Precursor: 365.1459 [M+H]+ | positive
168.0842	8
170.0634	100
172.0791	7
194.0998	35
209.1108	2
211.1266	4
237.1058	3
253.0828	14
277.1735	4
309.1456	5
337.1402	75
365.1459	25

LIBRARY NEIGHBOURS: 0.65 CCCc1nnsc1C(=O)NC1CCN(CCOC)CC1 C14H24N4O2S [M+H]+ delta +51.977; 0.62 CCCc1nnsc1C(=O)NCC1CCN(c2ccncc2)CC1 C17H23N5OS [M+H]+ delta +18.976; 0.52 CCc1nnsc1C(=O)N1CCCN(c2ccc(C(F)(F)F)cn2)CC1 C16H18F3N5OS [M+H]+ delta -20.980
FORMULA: C17H24N4OS2
FRAGMENTS: 211.1266 C11H19N2S+; 194.0998 C11H16NS+; 168.0842 C9H14NS+
RDBE: 8
GROUPS: amide, tertiary amine, piperidine, thiophene
SMILES: C1CC(c2cccs2)CCN1CCNC(=O)c1snnc1CCC
INSTRUMENT: Orbitrap ID-X
COLLISION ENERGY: NCE 15%
